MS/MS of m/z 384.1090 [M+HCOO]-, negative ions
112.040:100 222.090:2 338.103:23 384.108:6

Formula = C14H18ClN5O3
Smiles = C1C(=O)N(C2CN(C(=O)c3c(Cl)cnn3C)C2)CC1C(=O)NC
Instrument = Bruker timsTOF Pro 2
Collision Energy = 20 eV
Ccs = 185.6
